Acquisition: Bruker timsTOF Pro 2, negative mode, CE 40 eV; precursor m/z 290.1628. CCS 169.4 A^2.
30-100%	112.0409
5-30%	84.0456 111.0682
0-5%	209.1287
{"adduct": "[M-H]-", "candidate_formulas": "C14H21N5O2 (+1.9 ppm), C13H25NO6 (+6.5 ppm), C11H25N5O2S (-9.7 ppm); 9 CHNOPSFCl formulas within 10 ppm", "formula": "C14H21N5O2", "smiles": "CN(Cc1nnc[nH]1)C(=O)C1CC(=O)N(C2CCCC2)C1", "name": "1-cyclopentyl-N-methyl-5-oxo-N-[(4H-1,2,4-triazol-3-yl)methyl]pyrrolidine-3-carboxamide"}
